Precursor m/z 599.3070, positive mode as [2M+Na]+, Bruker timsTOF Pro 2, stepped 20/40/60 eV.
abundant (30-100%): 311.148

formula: C15H20N4O2
rdbe: 8
